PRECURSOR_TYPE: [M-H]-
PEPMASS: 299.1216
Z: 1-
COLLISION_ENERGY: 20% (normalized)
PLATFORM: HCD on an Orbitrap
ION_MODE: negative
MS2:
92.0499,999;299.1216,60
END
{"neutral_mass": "300.1296", "precursor_ion": "C17H19N2OS-", "fragments": "92.0499 C6H6N-", "formula": "C17H20N2OS", "rdbe": "9", "groups": "urea; benzene ring; thiophene", "smiles": "O=C(NCC1(c2cccs2)CCCC1)Nc1ccccc1"}
